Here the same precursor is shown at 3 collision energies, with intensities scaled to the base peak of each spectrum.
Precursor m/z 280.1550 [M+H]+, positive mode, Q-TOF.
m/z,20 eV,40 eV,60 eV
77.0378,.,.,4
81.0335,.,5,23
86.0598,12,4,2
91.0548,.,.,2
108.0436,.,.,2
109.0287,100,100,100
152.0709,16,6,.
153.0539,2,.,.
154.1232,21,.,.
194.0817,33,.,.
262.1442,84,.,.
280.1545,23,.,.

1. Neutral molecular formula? C15H21NO4
2. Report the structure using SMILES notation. c1c(C(=O)N2CCOCC2C2CCCC2O)coc1C
